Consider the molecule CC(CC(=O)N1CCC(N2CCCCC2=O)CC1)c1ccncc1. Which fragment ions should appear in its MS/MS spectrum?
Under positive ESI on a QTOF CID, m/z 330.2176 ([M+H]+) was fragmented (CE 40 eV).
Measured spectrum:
```
	m/z 84.0818 (470)
	m/z 92.0505 (123)
	m/z 100.0766 (164)
	m/z 106.0662 (189)
	m/z 120.0818 (1000)
	m/z 126.0922 (20)
	m/z 138.0922 (46)
	m/z 148.0766 (583)
	m/z 166.1234 (178)
	m/z 183.1502 (805)
	m/z 231.1496 (63)
	m/z 330.2191 (379)
```
